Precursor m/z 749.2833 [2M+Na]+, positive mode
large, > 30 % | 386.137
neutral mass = 363.1471
formula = C22H21NO4
fragments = 386.137 C22H21NNaO4+
instrument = Bruker timsTOF Pro 2
collision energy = 40 eV
ccs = 261.8
